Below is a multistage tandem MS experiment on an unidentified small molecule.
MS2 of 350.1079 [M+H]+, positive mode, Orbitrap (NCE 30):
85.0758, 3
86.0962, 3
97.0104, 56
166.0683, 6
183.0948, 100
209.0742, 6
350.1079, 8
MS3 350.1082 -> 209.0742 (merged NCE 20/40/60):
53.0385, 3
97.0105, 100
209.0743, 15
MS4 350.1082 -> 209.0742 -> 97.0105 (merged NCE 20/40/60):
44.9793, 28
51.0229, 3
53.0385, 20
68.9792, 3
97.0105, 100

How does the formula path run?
C17H21ClN3OS+ -(C7H8ClN)-> C10H13N2OS+ -(C5H8N2O)-> C5H5S+
{"formula": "C17H20ClN3OS", "smiles": "O=C(NCc1ccc(Cl)cc1)NC1CCN(Cc2ccsc2)C1"}
